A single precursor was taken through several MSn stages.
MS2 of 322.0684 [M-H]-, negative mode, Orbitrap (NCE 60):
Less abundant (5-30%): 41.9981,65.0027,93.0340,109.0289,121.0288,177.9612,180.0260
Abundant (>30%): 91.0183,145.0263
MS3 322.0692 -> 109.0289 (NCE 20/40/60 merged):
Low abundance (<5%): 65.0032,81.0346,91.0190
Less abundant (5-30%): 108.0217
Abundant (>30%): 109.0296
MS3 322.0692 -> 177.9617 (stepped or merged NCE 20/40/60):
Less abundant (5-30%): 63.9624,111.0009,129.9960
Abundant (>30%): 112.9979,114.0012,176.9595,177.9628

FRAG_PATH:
C16H11F3NO3- -(C10H6F3NO)-> C6H5O2-
Formula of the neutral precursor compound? C16H12F3NO3
Connectivity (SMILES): O=C(NCc1cccc(C(F)(F)F)c1)c1ccc2c(c1)OCO2
